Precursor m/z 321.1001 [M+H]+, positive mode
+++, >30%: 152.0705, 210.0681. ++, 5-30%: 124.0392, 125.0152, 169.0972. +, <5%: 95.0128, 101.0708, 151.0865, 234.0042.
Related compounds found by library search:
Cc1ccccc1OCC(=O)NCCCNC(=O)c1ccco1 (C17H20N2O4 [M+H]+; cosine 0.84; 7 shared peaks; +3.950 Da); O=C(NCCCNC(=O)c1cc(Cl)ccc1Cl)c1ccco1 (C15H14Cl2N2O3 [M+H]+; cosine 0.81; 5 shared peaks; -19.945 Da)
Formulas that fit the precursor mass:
C16H17ClN2O3 (+0.2 ppm), C14H13FN4O4 (+2.3 ppm), C12H15F3N4OS (+3.0 ppm), C10H12N10OS (+3.7 ppm); 36 CHNOPSFCl formulas within 5 ppm
Which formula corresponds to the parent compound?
C16H17ClN2O3
Which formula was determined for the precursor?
C16H18ClN2O3+
Which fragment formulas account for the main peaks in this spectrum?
210.0681 C11H13ClNO+, 169.0972 C8H13N2O2+, 152.0705 C8H10NO2+, 151.0865 C8H11N2O+, 125.0152 C7H6Cl+, 124.0392 C6H6NO2+, 101.0708 C4H9N2O+, 95.0128 C5H3O2+
What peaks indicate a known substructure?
125.0152 = chlorobenzyl
Q: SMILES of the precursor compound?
c1ccc(C(=O)NCCCNC(=O)Cc2ccc(Cl)cc2)o1
Which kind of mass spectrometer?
Orbitrap ID-X
Which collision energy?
30% (normalized)
